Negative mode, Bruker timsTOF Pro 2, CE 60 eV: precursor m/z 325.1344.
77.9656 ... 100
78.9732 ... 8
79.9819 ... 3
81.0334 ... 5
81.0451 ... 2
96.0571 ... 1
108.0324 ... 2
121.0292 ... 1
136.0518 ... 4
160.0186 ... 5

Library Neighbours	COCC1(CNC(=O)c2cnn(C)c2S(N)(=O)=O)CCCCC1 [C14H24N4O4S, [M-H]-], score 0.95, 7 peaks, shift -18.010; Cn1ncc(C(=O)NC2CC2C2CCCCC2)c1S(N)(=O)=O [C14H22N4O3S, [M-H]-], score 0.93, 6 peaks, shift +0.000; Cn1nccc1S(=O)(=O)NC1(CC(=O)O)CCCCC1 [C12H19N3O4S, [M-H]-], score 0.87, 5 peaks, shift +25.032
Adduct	[M-H]-
Neutral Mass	326.1413
Candidate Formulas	C14H19F5N2O (-0.2 ppm), C14H22N4O3S (+1.3 ppm), C13H24ClFN2O4 (+2.5 ppm), C14H19FN4O4 (+8.1 ppm); 44 CHNOPSFCl formulas within 10 ppm
Formula	C14H22N4O3S
Fragments	160.0186 C4H6N3O2S-; 136.0518 C6H6N3O-; 81.0334 C5H5O-; 78.9732 HNO2S-; 77.9656 NO2S-
Smiles	Cn1ncc(C(=O)NCCC2=CCCCCC2)c1S(N)(=O)=O
